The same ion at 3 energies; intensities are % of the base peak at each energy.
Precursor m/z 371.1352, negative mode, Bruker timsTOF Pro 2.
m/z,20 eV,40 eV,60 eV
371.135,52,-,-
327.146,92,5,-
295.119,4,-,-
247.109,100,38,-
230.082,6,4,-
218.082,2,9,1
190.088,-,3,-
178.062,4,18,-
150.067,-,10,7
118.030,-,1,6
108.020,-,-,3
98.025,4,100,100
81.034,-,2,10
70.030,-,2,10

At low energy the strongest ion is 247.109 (C13H15N2O3-), but at high energy 98.025 (C4H4NO2-) outgrows it.
In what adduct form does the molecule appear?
[M-H]-
Which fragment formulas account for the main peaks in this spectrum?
327.146 C17H19N4O3-; 247.109 C13H15N2O3-; 178.062 C8H8N3O2-; 98.025 C4H4NO2-; 70.030 C3H4NO-
What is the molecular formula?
C18H20N4O5
Candidate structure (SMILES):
COc1ccc(CN2CC(C(=O)Nc3ccn(CC(=O)O)n3)CC2=O)cc1
Structure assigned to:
2-(3-{1-[(4-methoxyphenyl)methyl]-5-oxopyrrolidine-3-amido}-1H-pyrazol-1-yl)acetic acid
